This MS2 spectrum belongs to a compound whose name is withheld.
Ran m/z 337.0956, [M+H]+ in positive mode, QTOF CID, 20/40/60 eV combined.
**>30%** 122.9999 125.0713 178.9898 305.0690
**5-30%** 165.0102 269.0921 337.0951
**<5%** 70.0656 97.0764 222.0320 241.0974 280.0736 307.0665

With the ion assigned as [M+H]+, the free molecule has mass 337.0956 - 1.0073 = 336.0883.
95 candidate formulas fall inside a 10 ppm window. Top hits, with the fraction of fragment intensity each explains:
C16H17ClN2O4 +1.9 ppm, 97%
C15H17N2O5P +2.4 ppm, 99%
C13H19F2N2O2PS +3.1 ppm, 98%
Tied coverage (C16H17ClN2O4 / C15H17N2O5P). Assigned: C16H17ClN2O4 | +1.9 ppm | RDBE 9
Identify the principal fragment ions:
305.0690 C15H14ClN2O3+, loss of methanol (CH4O)
269.0921 C15H13N2O3+, loss of CH5ClO
241.0974 C14H13N2O2+, loss of C2H5ClO2
222.0320 C11H9ClNO2+, loss of C5H9NO2
178.9898 C9H4ClO2+, loss of C7H14N2O2
125.0713 C6H9N2O+, loss of C10H9ClO3
122.9999 C7H4Cl+, loss of C9H14N2O4
Parts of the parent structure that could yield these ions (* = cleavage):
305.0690 *CCN1CCN(C(=O)c2oc3ccccc3c2Cl)CC1=O
269.0921 *CCN1CCN(C(=O)c2oc3ccccc3c2*)CC1=O
178.9898 *C(=O)c1oc2ccccc2c1Cl
125.0713 *CCN1CCN(*)CC1=O
Confirmed: Clc1c(C(=O)N2CCN(CCOC)C(=O)C2)oc2ccccc12 (C16H17ClN2O4).
Remember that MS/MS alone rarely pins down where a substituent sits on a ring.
